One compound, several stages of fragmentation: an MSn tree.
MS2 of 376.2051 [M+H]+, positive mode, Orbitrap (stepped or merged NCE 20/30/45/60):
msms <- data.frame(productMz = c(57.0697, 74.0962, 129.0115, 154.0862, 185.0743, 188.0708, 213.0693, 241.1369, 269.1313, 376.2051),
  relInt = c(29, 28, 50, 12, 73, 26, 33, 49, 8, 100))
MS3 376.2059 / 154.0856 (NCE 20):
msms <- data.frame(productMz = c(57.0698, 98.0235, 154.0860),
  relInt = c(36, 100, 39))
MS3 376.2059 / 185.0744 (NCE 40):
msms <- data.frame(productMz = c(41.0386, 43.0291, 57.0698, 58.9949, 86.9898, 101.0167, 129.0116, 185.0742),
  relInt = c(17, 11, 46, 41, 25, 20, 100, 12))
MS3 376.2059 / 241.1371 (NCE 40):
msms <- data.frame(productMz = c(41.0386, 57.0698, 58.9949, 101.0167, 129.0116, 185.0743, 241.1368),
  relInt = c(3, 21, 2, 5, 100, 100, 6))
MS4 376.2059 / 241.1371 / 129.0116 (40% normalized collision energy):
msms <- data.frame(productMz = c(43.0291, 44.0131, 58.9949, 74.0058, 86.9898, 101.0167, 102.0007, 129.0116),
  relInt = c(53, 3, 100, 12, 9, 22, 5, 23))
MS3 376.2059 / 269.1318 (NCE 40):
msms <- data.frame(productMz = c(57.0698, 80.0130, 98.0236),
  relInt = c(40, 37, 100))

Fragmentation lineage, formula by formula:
C20H30N3O2S+, minus C12H18N2S gives C8H12NO2+
C20H30N3O2S+, minus C12H17NO gives C8H13N2OS+
C20H30N3O2S+, minus C8H9NO gives C12H21N2OS+
C20H30N3O2S+, minus C7H9N gives C13H21N2O2S+
1. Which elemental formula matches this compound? C20H29N3O2S
2. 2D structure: CCCCN=C1SC(CC(=O)Nc2cccc(C)c2)C(=O)N1CCCC
3. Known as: 2-[3-butyl-2-(butylimino)-4-oxo-1,3-thiazolidin-5-yl]-N-(3-methylphenyl)acetamide
